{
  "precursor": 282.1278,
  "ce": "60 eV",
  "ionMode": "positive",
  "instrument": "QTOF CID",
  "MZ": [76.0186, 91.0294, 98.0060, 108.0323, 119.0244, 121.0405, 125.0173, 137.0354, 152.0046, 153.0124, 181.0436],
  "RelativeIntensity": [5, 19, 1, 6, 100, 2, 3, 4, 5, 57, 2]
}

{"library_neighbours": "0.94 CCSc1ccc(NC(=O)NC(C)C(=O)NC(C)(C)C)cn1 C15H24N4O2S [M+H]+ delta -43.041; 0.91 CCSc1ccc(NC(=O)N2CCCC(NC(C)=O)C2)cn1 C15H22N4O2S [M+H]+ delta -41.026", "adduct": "[M+H]+", "formula": "C13H19N3O2S", "fragments": "153.0124 C6H5N2OS+, 152.0046 C6H4N2OS+, 119.0244 C6H3N2O+, 108.0323 C5H4N2O+, 91.0294 C5H3N2+", "smiles": "CCSc1ccc(NC(=O)N2CCCC(O)C2)cn1"}
